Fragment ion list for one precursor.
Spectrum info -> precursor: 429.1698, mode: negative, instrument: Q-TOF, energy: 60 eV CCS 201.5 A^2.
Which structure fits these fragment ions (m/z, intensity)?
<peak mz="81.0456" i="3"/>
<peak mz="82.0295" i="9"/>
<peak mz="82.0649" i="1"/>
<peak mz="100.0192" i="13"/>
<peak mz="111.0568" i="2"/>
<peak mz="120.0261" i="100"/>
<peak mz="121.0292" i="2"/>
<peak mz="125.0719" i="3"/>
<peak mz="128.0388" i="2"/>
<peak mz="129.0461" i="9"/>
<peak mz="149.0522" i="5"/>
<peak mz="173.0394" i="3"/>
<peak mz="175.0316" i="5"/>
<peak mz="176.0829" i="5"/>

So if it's [M+HCOO]-, the molecule itself is 429.1698 - 44.9982 = 384.1716 Da.
Of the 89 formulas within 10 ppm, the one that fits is C19H21FN6O2 (+1.5 ppm, RDBE 12).
Annotated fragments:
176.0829 C9H10N3O-, loss of C11H12FN3O3
175.0316 C9H4FN2O-, loss of C11H18N4O3
149.0522 C8H6FN2-, loss of C12H16N4O4
129.0461 C8H5N2-, loss of C12H17FN4O4
125.0719 C6H9N2O-, loss of C14H13FN4O3
120.0261 C7H3FN-, loss of C13H19N5O4
100.0192 C7H2N-, loss of C13H20FN5O4
82.0295 C4H4NO-, loss of C16H18FN5O3
These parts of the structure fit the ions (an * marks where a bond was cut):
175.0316 *C(=O)NCc1ccc(C#N)c(F)c1
149.0522 *NCc1ccc(C#N)c(F)c1
129.0461 *NCc1ccc(C#N)c(*)c1
125.0719 *NC1CCC(=O)N(C)C1*
We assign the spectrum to 1-[(4-cyano-3-fluorophenyl)methyl]-3-[(2R,3R)-1-methyl-2-(1-methyl-1H-pyrazol-5-yl)-6-oxopiperidin-3-yl]urea, formula C19H21FN6O2, SMILES CN1C(=O)CCC(NC(=O)NCc2ccc(C#N)c(F)c2)C1c1ccnn1C.
Exact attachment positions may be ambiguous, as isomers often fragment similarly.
